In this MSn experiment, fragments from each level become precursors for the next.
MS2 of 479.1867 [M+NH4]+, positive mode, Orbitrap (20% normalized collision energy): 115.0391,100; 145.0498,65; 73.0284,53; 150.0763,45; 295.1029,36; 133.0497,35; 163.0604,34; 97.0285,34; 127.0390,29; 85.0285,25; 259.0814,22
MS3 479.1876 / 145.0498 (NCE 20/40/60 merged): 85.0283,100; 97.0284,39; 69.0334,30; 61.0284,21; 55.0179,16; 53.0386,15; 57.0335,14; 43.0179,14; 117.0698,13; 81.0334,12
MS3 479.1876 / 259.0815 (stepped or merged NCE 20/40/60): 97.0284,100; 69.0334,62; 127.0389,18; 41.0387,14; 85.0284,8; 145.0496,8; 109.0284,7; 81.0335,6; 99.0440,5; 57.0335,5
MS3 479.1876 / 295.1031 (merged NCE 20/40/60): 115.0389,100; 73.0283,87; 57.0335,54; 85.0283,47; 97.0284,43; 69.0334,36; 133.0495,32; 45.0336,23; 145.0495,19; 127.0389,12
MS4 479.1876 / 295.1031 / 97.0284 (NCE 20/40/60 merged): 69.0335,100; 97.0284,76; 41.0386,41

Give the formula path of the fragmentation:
C19H31N2O12+, minus C13H22N2O8 gives C6H9O4+
C19H31N2O12+, minus C8H16N2O5 gives C11H15O7+
C19H31N2O12+, minus C8H12N2O3 gives C11H19O9+, minus C6H14O7 gives C5H5O2+
Formula: C19H27NO12
Np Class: Shikimates and Phenylpropanoids / Phenylethanoids (C6-C2) / Phenylethanoids
Name: Thalictricoside
Smiles: O=[N+]([O-])CCc1ccc(OC2OC(COC3OCC(O)C(O)C3O)C(O)C(O)C2O)cc1
Main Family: Alismataceae
